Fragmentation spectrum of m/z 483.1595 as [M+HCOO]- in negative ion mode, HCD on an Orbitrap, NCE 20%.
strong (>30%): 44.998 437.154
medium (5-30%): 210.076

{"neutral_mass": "438.1613", "candidate_formulas": "C24H26N2O4S (-0.1 ppm), C25H19FN6O (+2.0 ppm), C16H30F3O8P (-4.0 ppm); 115 CHNOPSFCl formulas within 5 ppm", "formula": "C24H26N2O4S", "precursor_ion": "C25H27N2O6S-", "smiles": "COc1cc(C(=O)NCC(c2cccs2)N2CCc3ccccc32)cc(OC)c1OC"}
